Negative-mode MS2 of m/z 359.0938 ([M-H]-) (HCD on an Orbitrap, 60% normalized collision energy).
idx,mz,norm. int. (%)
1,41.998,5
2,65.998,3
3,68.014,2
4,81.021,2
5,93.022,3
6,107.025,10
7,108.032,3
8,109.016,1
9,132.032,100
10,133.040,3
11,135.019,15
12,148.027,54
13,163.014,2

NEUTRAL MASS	360.1005
FORMULA	C15H16N6O3S
FRAGMENTS	41.998 CNO-
DIAGNOSTIC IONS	41.998 = cyanate
SMILES	c1cc2[nH]c(=O)[nH]c2cc1S(=O)(=O)N1CCN(c2cccnn2)CC1
